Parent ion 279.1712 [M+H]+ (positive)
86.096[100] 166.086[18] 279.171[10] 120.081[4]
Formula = C15H22N2O3
Class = Organic acids and derivatives > Carboxylic acids and derivatives > Amino acids, peptides, and analogues
Name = H-leu-phe-oh
Smiles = CC(C)CC(N)C(=O)NC(Cc1ccccc1)C(=O)O
Instrument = Orbitrap ID-X
Collision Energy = NCE 15
